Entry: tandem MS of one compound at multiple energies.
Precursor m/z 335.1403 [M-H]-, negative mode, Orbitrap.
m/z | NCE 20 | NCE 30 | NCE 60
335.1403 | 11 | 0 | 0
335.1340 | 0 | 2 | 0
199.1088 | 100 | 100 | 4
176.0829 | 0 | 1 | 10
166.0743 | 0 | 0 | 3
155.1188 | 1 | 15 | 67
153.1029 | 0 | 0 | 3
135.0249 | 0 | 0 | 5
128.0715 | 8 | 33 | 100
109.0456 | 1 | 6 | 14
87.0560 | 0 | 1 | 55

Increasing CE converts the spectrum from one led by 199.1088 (C9H15N2O3-) to one led by 128.0715 (C6H10NO2-).
Fragments	199.1088 C9H15N2O3-, 155.1188 C8H15N2O-, 128.0715 C6H10NO2-, 109.0456 C7H6F-, 87.0560 C3H7N2O-
Formula	C17H21FN2O4
Smiles	CN(CC(=O)N1CCCC(C(=O)O)C1)C(=O)Cc1ccccc1F
Name	1-{2-[2-(2-fluorophenyl)-N-methylacetamido]acetyl}piperidine-3-carboxylic acid
